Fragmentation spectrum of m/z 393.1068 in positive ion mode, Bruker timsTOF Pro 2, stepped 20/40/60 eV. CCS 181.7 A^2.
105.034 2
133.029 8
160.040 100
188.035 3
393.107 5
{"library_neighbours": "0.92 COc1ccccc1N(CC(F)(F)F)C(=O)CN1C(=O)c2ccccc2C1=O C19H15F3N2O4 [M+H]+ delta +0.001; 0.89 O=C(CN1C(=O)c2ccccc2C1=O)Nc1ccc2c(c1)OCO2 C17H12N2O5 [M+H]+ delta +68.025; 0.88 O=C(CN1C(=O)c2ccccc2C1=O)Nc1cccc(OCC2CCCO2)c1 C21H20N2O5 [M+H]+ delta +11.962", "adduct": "[M+H]+", "neutral_mass": "392.0984", "formula": "C19H15F3N2O4", "precursor_ion": "C19H16F3N2O4+", "smiles": "COc1ccc(N(CC(F)(F)F)C(=O)CN2C(=O)c3ccccc3C2=O)cc1", "name": "2-(1,3-dioxo-2,3-dihydro-1H-isoindol-2-yl)-N-(4-methoxyphenyl)-N-(2,2,2-trifluoroethyl)acetamide"}
